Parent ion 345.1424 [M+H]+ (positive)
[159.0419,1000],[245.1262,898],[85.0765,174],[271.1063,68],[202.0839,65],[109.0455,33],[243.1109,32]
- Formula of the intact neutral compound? C16H19F3N2O3
- Product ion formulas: 271.1063 C13H14F3N2O+, 245.1262 C12H16F3N2+, 202.0839 C10H11F3N+, 159.0419 C8H6F3+, 85.0765 C4H9N2+
- What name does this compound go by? 2-methyl-3-oxo-3-(4-{[4-(trifluoromethyl)phenyl]methyl}piperazin-1-yl)propanoic acid
- Report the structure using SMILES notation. CC(C(=O)O)C(=O)N1CCN(Cc2ccc(C(F)(F)F)cc2)CC1
- MS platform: Bruker timsTOF Pro 2
- CE: 40 eV
- CCS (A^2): 175.2
